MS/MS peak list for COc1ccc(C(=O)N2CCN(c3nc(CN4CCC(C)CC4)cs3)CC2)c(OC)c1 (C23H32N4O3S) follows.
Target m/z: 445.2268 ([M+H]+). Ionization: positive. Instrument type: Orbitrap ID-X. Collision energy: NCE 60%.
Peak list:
No.	peak_mz	Height
1	165.0544	100
2	180.0588	44
3	167.0636	15
4	82.0648	14
5	141.0477	13
6	115.0321	10
7	83.0600	5
8	179.0699	4
9	196.0900	4
10	80.0491	4
11	346.1219	3
12	147.0788	3
13	56.0492	3
